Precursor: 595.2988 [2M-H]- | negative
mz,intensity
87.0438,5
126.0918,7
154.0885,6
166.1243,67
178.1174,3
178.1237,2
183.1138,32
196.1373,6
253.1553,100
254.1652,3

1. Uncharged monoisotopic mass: 298.1529
2. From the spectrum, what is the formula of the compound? C14H22N2O5
3. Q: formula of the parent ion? C28H43N4O10-
4. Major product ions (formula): 253.1553 C13H21N2O3-; 183.1138 C9H15N2O2-; 166.1243 C10H16NO-; 154.0885 C8H12NO2-; 126.0918 C7H12NO-; 87.0438 C4H7O2-
5. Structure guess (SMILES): CNC(=O)C12CCOCC1CN(C(=O)C(C)(C)C(=O)O)C2
6. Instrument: Bruker timsTOF Pro 2
7. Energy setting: 60 eV
8. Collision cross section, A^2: 228.9
